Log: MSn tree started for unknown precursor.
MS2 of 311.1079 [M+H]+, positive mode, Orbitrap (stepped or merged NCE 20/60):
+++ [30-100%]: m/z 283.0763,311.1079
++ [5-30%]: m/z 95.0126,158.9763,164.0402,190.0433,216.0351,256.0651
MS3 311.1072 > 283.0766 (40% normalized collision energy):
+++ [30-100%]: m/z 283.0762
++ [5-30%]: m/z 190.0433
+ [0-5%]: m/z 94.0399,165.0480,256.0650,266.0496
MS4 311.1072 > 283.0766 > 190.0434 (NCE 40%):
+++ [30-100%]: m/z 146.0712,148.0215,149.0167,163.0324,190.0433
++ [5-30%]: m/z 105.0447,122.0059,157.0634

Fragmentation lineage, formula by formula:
C15H15N6S+ -(C2H4)-> C13H11N6S+
Which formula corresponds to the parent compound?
C15H14N6S
Please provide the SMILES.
CCn1cnc2c(Nc3ccc4sc(C)nc4c3)ncnc21
